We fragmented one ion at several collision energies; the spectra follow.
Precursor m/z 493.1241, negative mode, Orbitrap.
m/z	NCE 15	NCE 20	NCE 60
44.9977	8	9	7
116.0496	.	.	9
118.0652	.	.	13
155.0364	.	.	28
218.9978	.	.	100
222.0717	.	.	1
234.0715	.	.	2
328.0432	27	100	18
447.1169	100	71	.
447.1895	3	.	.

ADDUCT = [M+HCOO]-
FORMULA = C25H21FN2O3S
SMILES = O=C(CS(=O)(=O)c1cn(Cc2ccc(F)cc2)c2ccccc12)N1CCc2ccccc21
